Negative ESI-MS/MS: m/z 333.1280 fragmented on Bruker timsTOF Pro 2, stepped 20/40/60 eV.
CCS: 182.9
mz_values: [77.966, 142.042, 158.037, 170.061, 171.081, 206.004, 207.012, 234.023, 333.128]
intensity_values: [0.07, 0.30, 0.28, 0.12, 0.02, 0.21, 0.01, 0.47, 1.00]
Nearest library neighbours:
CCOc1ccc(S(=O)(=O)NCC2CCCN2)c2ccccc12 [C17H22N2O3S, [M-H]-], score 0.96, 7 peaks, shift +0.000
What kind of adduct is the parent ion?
[M-H]-
Candidate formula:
C17H22N2O3S
Rings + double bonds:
8
Tentative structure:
CCOc1ccc(S(=O)(=O)NCC(N)C2CC2)c2ccccc12
Which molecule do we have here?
N-(2-amino-2-cyclopropylethyl)-4-ethoxynaphthalene-1-sulfonamide
